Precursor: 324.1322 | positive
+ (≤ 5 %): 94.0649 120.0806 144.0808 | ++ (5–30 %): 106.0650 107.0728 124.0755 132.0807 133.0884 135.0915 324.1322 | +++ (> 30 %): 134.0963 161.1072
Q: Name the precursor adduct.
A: [M+H]+
Q: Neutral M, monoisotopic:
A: 323.1245
Q: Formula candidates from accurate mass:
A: C16H16F3N3O (+1.2 ppm), C14H21N5S2 (+3.4 ppm), C19H15F2N3 (+4.7 ppm); 21 CHNOPSFCl formulas within 5 ppm
Q: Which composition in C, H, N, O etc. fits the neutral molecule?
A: C16H16F3N3O
Q: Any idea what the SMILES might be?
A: Cc1cccc(CN2CC(Oc3ccnc(C(F)(F)F)c3)C2)n1
Q: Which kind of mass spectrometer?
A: Orbitrap ID-X
Q: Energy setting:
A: NCE 30
